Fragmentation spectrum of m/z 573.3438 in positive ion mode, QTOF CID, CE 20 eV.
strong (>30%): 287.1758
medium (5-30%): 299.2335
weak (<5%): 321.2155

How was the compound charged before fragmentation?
[2M+H]+
Write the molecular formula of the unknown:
C17H22N2O2
Fragmentation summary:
287.1758 C17H23N2O2+
Count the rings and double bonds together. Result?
8
